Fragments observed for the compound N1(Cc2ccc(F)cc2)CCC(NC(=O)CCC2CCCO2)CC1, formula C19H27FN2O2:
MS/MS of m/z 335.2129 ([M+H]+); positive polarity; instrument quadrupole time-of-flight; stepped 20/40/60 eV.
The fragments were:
- Abundant (above 30% of base peak): 109.0453 [C7H6F+], 335.2139 [C19H28FN2O2+]
- Less abundant (5-30%): 83.0300, 85.0292 [C4H5O2+], 127.0759 [C7H11O2+], 192.1190 [C12H15FN+]
- Low abundance (below 5%): 81.0707 [C6H9+], 209.1456 [C12H18FN2+]
